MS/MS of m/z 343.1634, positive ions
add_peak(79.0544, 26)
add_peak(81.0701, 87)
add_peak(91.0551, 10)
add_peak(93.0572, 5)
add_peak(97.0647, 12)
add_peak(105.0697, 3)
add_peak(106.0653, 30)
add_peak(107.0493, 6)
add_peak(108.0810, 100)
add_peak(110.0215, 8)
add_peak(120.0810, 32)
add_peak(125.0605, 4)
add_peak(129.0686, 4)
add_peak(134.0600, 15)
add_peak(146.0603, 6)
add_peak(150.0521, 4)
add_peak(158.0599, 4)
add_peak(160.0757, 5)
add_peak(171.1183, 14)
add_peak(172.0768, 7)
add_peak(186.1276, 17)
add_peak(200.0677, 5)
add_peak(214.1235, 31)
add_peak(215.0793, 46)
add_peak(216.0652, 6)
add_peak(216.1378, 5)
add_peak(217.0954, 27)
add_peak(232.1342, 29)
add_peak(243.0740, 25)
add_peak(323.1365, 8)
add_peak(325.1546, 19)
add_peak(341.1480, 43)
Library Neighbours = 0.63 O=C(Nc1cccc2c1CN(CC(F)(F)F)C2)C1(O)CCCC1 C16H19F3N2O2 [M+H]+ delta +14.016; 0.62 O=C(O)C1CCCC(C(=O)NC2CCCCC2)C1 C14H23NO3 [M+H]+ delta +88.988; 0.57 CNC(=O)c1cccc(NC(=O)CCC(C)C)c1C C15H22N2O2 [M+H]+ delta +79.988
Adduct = [M+H]+
Neutral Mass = 342.1555
Candidate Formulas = C17H21F3N2O2 (+1.8 ppm), C15H18N8O2 (+2.5 ppm), C17H24F2N2OS (-4.7 ppm), C15H20F6N2 (+8.9 ppm), C22H21F3 (-10.0 ppm); 55 CHNOPSFCl formulas within 10 ppm
Formula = C17H21F3N2O2
Smiles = C1CC(O)CCC1C(=O)Nc1cccc2c1CN(CC(F)(F)F)C2
Instrument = Bruker timsTOF Pro 2
Collision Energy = 40 eV
Ccs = 183.1
